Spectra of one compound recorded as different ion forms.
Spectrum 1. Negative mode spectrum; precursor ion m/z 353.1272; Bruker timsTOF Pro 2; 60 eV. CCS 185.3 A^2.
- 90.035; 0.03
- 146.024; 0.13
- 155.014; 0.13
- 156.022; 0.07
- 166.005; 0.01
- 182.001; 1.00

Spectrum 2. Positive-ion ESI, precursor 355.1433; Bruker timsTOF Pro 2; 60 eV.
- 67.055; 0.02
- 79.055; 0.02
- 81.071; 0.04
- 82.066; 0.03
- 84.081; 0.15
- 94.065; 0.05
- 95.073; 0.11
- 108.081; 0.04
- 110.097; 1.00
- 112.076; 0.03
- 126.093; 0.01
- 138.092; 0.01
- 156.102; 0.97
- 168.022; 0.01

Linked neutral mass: 354.1345 from 353.1272 as [M-H]-, 354.1360 from 355.1433 as [M+H]+
Formula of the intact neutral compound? C17H23ClN2O4
Annotate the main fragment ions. from the [M-H]- precursor, 182.001 C8H5ClNO2-, 156.022 C7H7ClNO-, 146.024 C8H4NO2-, 90.035 C6H4N-
Deduced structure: COc1cc(Cl)c(C)cc1NC(=O)C(C)N1CCC(C)(C(=O)O)C1
Best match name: 1-{1-[(4-chloro-2-methoxy-5-methylphenyl)carbamoyl]ethyl}-3-methylpyrrolidine-3-carboxylic acid
